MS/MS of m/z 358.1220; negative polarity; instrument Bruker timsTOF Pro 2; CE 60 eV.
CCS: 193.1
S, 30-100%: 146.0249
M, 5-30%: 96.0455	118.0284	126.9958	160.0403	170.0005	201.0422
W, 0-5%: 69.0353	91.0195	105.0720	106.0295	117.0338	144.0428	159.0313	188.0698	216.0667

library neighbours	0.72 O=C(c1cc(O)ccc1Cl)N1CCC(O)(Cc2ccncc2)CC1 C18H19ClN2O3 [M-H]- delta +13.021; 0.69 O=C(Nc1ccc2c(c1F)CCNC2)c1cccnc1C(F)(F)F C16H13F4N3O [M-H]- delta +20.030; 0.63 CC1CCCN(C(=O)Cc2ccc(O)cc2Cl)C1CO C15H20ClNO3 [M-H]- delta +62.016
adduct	[M-H]-
formula	C20H22ClNO3
precursor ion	C20H21ClNO3-
fragments	170.0005 C7H5ClNO2-, 160.0403 C9H6NO2-, 146.0249 C8H4NO2-, 126.9958 C6H4ClO-, 118.0284 C7H4NO-
smiles	Cc1cccc(CC2(O)CCN(C(=O)c3cc(O)ccc3Cl)CC2)c1
